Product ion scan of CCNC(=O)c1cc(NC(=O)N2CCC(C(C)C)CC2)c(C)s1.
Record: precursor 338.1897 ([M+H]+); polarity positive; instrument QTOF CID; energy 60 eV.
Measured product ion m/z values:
165.996	100	C7H4NO2S+
112.113	52	C7H14N+
110.007	33	C5H4NS+
98.097	27	C6H12N+
112.076	24	C6H10NO+
83.086	15	C6H11+
84.082	13	C5H10N+
138.002	11	C6H4NOS+
82.066	11	C5H8N+
83.074	10	C5H9N+
128.144	10	C8H18N+
98.061	9	C5H8NO+
96.081	6	C6H10N+
69.070	6	C5H9+
109.102	5	C8H13+
83.050	4	C5H7O+
154.124	4	C9H16NO+
126.128	4	C8H16N+
97.012	4	C5H5S+
97.089	3	C6H11N+
Collision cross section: 191.1
